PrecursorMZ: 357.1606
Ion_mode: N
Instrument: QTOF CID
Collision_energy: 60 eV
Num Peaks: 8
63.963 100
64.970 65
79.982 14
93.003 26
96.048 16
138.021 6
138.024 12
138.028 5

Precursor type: [M-H]-
What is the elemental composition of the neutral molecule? C15H26N4O4S
Proposed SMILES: CCN1C(=O)CCC(CNS(=O)(=O)CCOC)C1c1nccn1C
